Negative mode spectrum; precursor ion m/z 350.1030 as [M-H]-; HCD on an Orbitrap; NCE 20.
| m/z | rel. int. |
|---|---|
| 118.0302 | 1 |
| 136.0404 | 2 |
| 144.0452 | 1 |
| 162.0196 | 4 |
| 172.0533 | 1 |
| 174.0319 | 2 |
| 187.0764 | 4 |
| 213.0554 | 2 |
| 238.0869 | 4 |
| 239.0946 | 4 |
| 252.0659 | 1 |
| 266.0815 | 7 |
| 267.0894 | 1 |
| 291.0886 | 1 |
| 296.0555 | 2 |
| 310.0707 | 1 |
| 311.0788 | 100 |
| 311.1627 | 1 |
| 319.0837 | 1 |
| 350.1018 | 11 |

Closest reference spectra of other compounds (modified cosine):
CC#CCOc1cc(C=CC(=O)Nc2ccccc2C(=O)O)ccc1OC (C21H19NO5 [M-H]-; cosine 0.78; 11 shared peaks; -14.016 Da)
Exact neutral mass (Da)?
351.1107
Molecular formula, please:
C20H17NO5
Identify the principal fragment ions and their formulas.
311.0788 C17H13NO5-, 266.0815 C16H12NO3-, 239.0946 C15H13NO2-, 238.0869 C15H12NO2-, 162.0196 C8H4NO3-
Can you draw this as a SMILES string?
C#CCOc1ccc(C=CC(=O)Nc2ccccc2C(=O)O)cc1OC
